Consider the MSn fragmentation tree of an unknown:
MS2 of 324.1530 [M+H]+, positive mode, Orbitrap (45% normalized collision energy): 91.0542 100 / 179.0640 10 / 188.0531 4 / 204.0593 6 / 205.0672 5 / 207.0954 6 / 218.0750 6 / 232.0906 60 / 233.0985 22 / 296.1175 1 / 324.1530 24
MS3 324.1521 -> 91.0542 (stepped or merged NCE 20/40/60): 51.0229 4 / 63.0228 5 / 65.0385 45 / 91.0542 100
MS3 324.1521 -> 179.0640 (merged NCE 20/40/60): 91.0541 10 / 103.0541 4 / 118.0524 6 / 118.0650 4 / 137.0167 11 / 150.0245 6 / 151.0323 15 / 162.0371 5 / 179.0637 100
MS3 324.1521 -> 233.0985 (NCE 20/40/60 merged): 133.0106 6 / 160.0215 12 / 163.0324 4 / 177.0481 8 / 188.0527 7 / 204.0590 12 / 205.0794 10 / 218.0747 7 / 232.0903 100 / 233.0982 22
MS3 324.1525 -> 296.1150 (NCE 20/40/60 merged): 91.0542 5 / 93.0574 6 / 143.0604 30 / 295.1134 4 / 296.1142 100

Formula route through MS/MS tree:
C19H22N3S+ -(C12H15N3S)-> C7H7+
C19H22N3S+ -(C7H7)-> C12H15N3S+
Chemical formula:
C19H21N3S
Elucidated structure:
C1CCCc2sc3ncnc(N(CC)Cc4ccccc4)c3c21
